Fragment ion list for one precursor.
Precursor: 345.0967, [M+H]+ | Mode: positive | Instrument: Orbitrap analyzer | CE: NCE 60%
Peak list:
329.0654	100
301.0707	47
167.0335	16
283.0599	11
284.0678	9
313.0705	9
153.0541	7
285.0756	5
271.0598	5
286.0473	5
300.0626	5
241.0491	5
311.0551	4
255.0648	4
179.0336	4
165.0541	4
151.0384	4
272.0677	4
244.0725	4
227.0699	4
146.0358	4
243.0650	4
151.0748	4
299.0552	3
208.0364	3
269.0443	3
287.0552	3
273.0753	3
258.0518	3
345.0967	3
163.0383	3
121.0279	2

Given [M+H]+, one obtains M = 345.0967 - 1.0073 = 344.0894 Da.
Candidates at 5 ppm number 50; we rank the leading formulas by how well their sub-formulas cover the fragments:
C11H16N6O5S -2.5 ppm, 100%
C18H16O7 -0.5 ppm, 98%
C13H17ClN4O5 +2.0 ppm, 98%
C16H18F2O4S +0.1 ppm, 94%
Result: C18H16O7 (-0.5 ppm, RDBE 11). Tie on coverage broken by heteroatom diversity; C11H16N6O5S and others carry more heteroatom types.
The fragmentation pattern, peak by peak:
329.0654 C17H13O7+, loss of CH4
313.0705 C17H13O6+, loss of methanol (CH4O)
301.0707 C16H13O6+, loss of C2H4O
285.0756 C16H13O5+, loss of C2H4O2
284.0678 C16H12O5+, loss of C2H5O2
283.0599 C16H11O5+, loss of C2H6O2
167.0335 C8H7O4+, loss of C10H10O3
The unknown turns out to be Quercetin 3',4',7-trimethyl ether; its formula is C18H16O7 and its SMILES is c12cc(OC)cc(O)c1c(=O)c(O)c(-c1ccc(OC)c(OC)c1)o2.
Pathway/superclass/class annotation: Shikimates and Phenylpropanoids; Flavonoids
Organisms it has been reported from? Dasiphora fruticosa
